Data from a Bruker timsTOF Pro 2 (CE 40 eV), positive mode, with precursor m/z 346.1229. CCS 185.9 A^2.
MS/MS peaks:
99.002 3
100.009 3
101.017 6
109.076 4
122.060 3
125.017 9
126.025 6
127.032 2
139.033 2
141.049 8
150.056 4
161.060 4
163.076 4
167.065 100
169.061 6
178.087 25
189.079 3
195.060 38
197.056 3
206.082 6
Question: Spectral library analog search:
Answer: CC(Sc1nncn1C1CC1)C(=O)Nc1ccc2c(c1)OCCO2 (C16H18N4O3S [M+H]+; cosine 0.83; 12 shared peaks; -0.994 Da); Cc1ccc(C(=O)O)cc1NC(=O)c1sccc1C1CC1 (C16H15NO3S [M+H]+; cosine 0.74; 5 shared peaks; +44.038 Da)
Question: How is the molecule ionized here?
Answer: [M+H]+
Question: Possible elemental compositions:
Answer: C14H20FN3O4S (-0.7 ppm), C17H19N3O3S (+2.6 ppm), C13H25ClFNO4S (-6.0 ppm); 73 CHNOPSFCl formulas within 10 ppm
Question: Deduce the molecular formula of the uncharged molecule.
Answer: C17H19N3O3S
Question: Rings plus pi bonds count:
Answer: 10
Question: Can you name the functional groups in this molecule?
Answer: amide, thioether, benzene ring, imidazole
Question: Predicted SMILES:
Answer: CC(Sc1nccn1C1CC1)C(=O)Nc1ccc2c(c1)OCCO2
